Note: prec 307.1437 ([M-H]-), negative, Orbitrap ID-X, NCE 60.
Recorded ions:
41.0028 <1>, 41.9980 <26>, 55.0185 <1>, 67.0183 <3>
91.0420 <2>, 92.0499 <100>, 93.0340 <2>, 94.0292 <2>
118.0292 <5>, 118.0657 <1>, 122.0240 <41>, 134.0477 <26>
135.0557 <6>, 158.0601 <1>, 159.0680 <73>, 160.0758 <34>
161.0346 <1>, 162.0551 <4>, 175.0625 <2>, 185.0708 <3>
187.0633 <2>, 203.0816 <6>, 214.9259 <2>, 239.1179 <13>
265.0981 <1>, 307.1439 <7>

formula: C19H20N2O2
fragments: 239.1179 C15H15N2O-; 203.0816 C11H11N2O2-; 160.0758 C10H10NO-; 159.0680 C10H9NO-; 135.0557 C7H7N2O-; 134.0477 C7H6N2O-; 92.0499 C6H6N-; 41.9980 CNO-
diagnostic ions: 41.9980 = cyanate
smiles: CC(NC(=O)c1ccc(NC(=O)C2CC2)cc1)c1ccccc1
